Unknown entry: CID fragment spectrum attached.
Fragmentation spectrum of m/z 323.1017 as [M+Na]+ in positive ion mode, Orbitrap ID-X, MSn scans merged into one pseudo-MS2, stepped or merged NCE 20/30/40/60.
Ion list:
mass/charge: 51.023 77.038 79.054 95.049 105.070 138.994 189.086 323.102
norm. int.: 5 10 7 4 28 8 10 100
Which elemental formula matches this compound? C14H21O5P
What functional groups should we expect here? ester; benzene ring
Tentative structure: CCOC(=O)c1ccc(CP(=O)(OCC)OCC)cc1
